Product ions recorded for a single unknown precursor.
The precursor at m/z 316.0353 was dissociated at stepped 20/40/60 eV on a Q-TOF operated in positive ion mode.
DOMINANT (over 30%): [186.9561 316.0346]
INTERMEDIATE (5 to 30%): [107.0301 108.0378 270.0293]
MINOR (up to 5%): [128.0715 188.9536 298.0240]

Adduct [M+H]+ -> M = 316.0353 - 1.0073 = 315.0280 Da
The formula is C13H15BrFNO2 (+3.2 ppm, RDBE 6).
Breaking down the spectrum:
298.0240 C13H14BrFNO+, loss of water (H2O)
270.0293 C12H14BrFN+, loss of formic acid (or H2O + CO) (CH2O2)
186.9561 C7H5BrF+, loss of C6H11NO2
108.0378 C7H5F+, loss of C6H11BrNO2
107.0301 C7H4F+, loss of C6H12BrNO2
Substructures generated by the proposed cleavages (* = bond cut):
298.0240 *C(=O)C1CCCN(Cc2cc(Br)ccc2F)C1
270.0293 *C1CCCN(Cc2cc(Br)ccc2F)C1
186.9561 *Cc1cc(Br)ccc1F
108.0378 *Cc1cc(*)ccc1F
Thus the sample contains 1-[(5-bromo-2-fluorophenyl)methyl]piperidine-3-carboxylic acid (C13H15BrFNO2), drawn as O=C(O)C1CCCN(Cc2cc(Br)ccc2F)C1.
